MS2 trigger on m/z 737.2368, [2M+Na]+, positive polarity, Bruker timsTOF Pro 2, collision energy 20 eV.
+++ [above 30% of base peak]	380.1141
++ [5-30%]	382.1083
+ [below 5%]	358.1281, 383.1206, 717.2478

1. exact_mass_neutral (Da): 357.1244
2. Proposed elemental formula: C19H20ClN3O2
3. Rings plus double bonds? 11
